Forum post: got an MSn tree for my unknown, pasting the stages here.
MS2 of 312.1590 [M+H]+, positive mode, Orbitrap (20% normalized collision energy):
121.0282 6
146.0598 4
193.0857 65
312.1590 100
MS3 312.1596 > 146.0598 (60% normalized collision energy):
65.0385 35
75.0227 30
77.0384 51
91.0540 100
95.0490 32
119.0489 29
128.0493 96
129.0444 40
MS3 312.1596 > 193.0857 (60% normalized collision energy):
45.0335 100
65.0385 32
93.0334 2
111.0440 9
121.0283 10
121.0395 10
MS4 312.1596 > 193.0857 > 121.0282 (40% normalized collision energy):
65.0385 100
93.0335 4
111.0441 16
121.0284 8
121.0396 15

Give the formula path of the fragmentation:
C19H22NO3+ -(C10H14O2)-> C9H8NO+
C19H22NO3+ -(C8H9N)-> C11H13O3+ -(C4H8O)-> C7H5O2+
{"formula": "C19H21NO3", "smiles": "CCOCCOc1ccc(C(=O)N2CCc3ccccc32)cc1", "name": "1-[4-(2-ethoxyethoxy)benzoyl]indoline"}
